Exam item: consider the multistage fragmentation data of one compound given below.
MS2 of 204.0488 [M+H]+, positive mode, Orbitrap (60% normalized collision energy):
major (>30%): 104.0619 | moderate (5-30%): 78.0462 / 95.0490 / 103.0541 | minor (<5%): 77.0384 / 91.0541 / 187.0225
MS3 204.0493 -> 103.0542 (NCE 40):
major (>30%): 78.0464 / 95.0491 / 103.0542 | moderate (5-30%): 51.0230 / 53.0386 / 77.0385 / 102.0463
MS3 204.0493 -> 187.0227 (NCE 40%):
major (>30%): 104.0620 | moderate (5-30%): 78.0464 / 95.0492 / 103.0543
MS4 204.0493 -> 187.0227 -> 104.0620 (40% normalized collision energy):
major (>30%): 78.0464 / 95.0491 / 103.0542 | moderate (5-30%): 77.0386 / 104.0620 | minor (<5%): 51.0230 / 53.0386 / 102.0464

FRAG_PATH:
C8H11FNO2S+ -(FH4NO2S)-> C8H7+
C8H11FNO2S+ -(H3N)-> C8H8FO2S+ -(FO2S)-> C8H8+
Question: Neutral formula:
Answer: C8H10FNO2S
Question: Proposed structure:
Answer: C(CN)c1ccc(S(=O)(=O)F)cc1
